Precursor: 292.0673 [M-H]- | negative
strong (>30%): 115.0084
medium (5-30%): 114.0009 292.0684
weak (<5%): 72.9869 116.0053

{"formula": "C12H12FN5OS", "precursor_ion": "C12H11FN5OS-", "fragments": "115.0084 C2H3N4S-; 114.0009 C4H4NOS-", "rdbe": "9", "smiles": "Nc1nnc(SC2CCN(c3ccccc3F)C2=O)[nH]1", "instrument": "Bruker timsTOF Pro 2", "collision_energy": "20 eV", "ccs": "162.8"}
